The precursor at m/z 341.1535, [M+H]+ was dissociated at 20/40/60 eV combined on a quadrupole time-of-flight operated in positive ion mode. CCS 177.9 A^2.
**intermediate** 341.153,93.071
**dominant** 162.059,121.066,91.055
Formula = C16H24N2O4S
Smiles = COc1ccccc1CN(C)C(=O)CN(C)C1CCS(=O)(=O)C1
